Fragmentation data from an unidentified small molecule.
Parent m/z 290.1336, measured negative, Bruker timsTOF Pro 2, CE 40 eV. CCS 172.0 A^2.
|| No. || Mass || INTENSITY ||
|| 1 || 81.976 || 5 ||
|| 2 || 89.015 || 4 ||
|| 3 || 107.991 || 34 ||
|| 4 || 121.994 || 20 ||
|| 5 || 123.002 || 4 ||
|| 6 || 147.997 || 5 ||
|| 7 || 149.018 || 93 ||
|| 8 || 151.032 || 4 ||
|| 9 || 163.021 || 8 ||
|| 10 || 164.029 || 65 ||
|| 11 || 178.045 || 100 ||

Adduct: [M-H]-
Precursor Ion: C15H20N3OS-
Formula: C15H21N3OS
Rdbe: 7
Smiles: Cc1nc(NCC2(O)CCCC2(C)C)c2ccsc2n1
Name: 2,2-dimethyl-1-[({2-methylthieno[2,3-d]pyrimidin-4-yl}amino)methyl]cyclopentan-1-ol
